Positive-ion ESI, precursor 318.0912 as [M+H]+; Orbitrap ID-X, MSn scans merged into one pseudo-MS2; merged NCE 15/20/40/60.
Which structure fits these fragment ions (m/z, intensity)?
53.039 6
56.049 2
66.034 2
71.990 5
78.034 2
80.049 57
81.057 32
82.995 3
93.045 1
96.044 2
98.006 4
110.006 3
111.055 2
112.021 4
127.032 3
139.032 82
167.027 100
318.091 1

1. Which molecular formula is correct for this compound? C15H15N3O3S
2. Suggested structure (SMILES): COC(=O)c1ccccc1NC(=O)CSc1nccc(C)n1
